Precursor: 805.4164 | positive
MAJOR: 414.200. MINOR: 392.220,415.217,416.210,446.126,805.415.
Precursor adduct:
[2M+Na]+
State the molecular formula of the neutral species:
C21H25N7O
Product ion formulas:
414.200 C21H25N7NaO+
rdbe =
13
Instrument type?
Bruker timsTOF Pro 2
CE:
stepped 20/40/60 eV
